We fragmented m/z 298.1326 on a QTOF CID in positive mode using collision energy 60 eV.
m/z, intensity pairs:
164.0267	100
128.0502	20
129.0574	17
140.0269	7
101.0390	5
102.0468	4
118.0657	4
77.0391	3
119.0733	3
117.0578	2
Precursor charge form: [M+H]+
Anyone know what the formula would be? C14H20ClN3O2
Can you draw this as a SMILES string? CCNc1ccc(Cl)cc1C(=O)NCC(=O)N(C)CC
